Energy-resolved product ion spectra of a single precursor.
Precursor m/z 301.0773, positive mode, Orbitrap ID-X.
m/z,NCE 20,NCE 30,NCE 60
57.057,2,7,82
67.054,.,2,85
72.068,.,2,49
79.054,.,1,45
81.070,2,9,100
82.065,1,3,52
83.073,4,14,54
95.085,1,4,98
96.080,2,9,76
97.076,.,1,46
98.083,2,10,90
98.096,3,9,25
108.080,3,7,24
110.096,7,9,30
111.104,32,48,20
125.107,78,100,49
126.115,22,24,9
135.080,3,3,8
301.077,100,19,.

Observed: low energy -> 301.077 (C13H18ClN2O2S+) base peak; high energy -> 81.070 (C6H9+) base peak.
Which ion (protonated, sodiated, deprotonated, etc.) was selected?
[M+H]+
Fragment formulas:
126.115 C7H14N2+, 125.107 C7H13N2+, 111.104 C7H13N+, 110.096 C7H12N+, 108.080 C7H10N+, 98.096 C6H12N+, 98.083 C5H10N2+, 97.076 C5H9N2+
What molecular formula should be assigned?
C13H17ClN2O2S
In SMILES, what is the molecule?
c1cc(S(=O)(=O)NN=C2CCCCCC2)ccc1Cl
What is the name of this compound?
4-chloro-N'-cycloheptylidenebenzenesulfonohydrazide
